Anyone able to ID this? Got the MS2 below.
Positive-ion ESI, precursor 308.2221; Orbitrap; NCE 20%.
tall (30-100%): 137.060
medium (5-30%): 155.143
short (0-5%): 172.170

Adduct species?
[M+H]+
State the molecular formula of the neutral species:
C18H29NO3
What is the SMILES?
COc1cc(CNC(=O)CCCCCCCCC)ccc1O
What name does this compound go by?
n-vanillyldecanamide
In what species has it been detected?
Capsicum annuum
